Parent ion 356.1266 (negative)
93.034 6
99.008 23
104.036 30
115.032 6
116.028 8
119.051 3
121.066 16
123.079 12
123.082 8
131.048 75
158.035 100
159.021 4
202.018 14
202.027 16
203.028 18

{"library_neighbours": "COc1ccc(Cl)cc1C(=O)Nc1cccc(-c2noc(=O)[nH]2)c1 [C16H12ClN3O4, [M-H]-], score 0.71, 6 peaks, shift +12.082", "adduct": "[M-H]-", "candidate_formulas": "C18H19N3O5 (+3.9 ppm), C12H24FN3O6S (-8.7 ppm), C16H25ClN3O2P (-9.6 ppm), C8H20ClF4N7O2 (+10.0 ppm); 71 CHNOPSFCl formulas within 10 ppm", "formula": "C18H19N3O5", "precursor_ion": "C18H18N3O5-", "fragments": "123.082 C8H11O-; 121.066 C8H9O-; 115.032 C7H3N2-", "smiles": "COC(=O)C1(C(=O)Nc2cccc(-c3noc(=O)[nH]3)c2)CC2(CCC2)C1", "instrument": "Bruker timsTOF Pro 2", "collision_energy": "60 eV", "ccs": "205.8"}
